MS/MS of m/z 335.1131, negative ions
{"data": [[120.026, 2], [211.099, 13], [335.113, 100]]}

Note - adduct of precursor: [M-H]-
Formula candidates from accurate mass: C13H16F4N4O2 (-1.7 ppm), C16H15F3N4O (+1.7 ppm), C12H20F4O6 (+2.3 ppm); 33 CHNOPSFCl formulas within 5 ppm
Elemental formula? C13H16F4N4O2
Can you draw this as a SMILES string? Cc1nc(N2CCN(C(=O)CCC(F)(F)F)CC2)[nH]c(=O)c1F
Which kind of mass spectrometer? Orbitrap ID-X
CE: 20% (normalized)
